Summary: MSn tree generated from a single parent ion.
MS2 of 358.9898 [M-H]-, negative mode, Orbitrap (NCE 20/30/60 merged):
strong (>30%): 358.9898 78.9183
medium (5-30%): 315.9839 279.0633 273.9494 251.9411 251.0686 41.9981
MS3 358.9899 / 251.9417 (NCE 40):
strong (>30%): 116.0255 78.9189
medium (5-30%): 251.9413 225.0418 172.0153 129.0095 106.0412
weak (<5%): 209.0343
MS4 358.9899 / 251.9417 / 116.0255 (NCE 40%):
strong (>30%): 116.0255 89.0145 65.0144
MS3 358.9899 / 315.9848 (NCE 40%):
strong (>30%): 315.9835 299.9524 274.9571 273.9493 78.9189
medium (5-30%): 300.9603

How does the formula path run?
C13H8BrN6O2-, minus CHNO gives C12H7BrN5O-
- Molecular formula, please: C13H9BrN6O2
- Write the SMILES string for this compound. c1(-c2cnn(C)c2)noc(-c2cc(Br)cc3[nH]c(=O)[nH]c23)n1
